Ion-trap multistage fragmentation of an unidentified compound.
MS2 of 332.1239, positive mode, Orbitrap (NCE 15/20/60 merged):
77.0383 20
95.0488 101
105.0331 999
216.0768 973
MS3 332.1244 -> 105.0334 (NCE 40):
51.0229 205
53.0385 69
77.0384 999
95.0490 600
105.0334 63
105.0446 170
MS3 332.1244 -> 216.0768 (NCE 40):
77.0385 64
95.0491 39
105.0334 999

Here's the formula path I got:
C16H18N3O5+ -(C9H13N3O4)-> C7H5O+
C16H18N3O5+ -(C5H8O3)-> C11H10N3O2+
ADDUCT: [M+H]+
FORMULA: C16H17N3O5
SMILES: C(=O)(Nc1ccn(C2CC(O)C(CO)O2)c(=O)n1)c1ccccc1
NAME: N4-Benzoyl-2'-deoxycytidine
